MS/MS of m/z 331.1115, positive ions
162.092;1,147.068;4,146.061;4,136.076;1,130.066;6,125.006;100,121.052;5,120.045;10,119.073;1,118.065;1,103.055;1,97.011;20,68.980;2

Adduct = [M+H]+
Neutral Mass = 330.1038
Formula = C17H18N2O3S
Fragments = 125.006 C6H5OS+; 120.045 C7H6NO+; 97.011 C5H5S+
Smiles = O(C)c1ccccc1N1CCC(NC(=O)c2cc(C)cs2)C1=O
Instrument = Bruker timsTOF Pro 2
Collision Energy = 60 eV
Ccs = 179.7
